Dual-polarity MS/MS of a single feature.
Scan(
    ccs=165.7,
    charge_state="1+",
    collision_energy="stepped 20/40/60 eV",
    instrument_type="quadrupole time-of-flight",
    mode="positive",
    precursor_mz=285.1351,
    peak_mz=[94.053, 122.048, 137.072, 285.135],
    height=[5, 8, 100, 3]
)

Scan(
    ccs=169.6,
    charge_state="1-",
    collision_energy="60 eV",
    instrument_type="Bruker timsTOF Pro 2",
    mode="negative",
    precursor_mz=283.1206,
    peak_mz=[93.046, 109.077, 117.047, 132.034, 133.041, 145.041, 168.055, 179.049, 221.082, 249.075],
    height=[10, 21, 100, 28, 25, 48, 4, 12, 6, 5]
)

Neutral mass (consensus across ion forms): 284.1278 from 285.1351 as [M+H]+, 284.1279 from 283.1206 as [M-H]-
{"formula": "C15H16N4O2", "fragments": "from the [M-H]- precursor, 145.041 C8H5N2O-, 133.041 C7H5N2O-, 132.034 C7H4N2O-, 117.047 C7H5N2-, 109.077 C6H9N2-", "smiles": "CC(C)c1cc(C(=O)N2CC(=O)Nc3ccccc32)n[nH]1"}
